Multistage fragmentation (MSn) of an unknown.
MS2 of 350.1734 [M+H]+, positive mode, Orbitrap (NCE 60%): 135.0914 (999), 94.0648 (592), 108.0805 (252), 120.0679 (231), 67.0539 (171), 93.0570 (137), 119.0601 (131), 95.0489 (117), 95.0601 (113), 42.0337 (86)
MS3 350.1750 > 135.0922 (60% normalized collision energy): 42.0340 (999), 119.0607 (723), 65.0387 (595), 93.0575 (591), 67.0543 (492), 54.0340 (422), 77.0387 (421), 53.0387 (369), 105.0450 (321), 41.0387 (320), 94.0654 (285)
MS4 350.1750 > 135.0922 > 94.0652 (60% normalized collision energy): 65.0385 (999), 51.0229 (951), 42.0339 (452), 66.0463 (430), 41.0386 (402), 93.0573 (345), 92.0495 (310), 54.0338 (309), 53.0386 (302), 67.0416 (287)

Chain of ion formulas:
C17H25ClN5O+ -(C9H14ClN3O)-> C8H11N2+ -(C2H3N)-> C6H8N+
formula	C17H24ClN5O
smiles	Cn1cc(CNC2CC(Cn3cc(Cl)cn3)CC2O)c(C2CC2)n1
